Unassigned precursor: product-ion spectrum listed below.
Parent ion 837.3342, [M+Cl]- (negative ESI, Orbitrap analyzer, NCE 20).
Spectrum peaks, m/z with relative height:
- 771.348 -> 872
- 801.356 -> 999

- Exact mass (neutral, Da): 802.3650
- Parent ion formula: C40H50ClN8O10-
- Main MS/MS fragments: 801.356 C40H49N8O10-; 771.348 C39H47N8O9-
- The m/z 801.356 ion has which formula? C40H49N8O10-
- Observed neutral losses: ClH (hydrogen chloride) to 801.356
- Formula: C40H50N8O10
- Unsaturation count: 20
- Which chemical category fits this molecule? Organic acids and derivatives > Carboxylic acids and derivatives > Amino acids, peptides, and analogues
- Functional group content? amide; phenol; alcohol; primary amine; benzene ring; pyrrolidine
- Canonical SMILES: CC(NC(=O)C(N)Cc1ccc(O)cc1)C(=O)NC(Cc1ccccc1)C(=O)NCC(=O)NC(Cc1ccc(O)cc1)C(=O)N1CCCC1C(=O)NC(CO)C(N)=O
- Annotated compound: Dermorphin
